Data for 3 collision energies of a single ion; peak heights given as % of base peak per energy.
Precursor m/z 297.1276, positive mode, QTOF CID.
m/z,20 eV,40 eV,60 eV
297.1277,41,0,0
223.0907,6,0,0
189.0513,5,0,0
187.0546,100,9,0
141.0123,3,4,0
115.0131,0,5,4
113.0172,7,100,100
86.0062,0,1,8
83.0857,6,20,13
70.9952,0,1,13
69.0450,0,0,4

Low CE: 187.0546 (C7H11N2O2S+) most intense. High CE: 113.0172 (C4H5N2S+) most intense.
In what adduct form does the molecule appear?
[M+H]+
Identify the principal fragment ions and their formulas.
187.0546 C7H11N2O2S+; 113.0172 C4H5N2S+; 83.0857 C6H11+
Candidate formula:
C14H20N2O3S
Inferred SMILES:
CCOC(=O)Cc1csc(NC(=O)C2CCCCC2)n1
